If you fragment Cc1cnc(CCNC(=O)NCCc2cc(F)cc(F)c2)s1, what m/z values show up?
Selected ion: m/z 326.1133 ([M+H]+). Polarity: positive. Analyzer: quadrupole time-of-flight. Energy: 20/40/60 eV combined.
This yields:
**major [30-100%]** 126.0376; 169.0436
**moderate [5-30%]** 73.0110; 113.0297; 114.0374; 143.0643
**minor [0-5%]** 128.0340; 141.0513; 171.0399; 326.1146
CCS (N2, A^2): 165.9
